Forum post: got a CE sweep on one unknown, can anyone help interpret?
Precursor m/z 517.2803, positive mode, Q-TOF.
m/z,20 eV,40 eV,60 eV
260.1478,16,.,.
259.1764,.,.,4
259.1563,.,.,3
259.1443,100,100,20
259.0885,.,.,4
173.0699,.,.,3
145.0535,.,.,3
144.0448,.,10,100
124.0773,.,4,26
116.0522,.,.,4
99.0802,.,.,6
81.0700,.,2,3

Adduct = [2M+H]+
Fragments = 259.1443 C15H19N2O2+; 124.0773 C7H10NO+
Formula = C15H18N2O2
Smiles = CC1(C)C(O)CCN1C(=O)c1cc2ccccn2c1
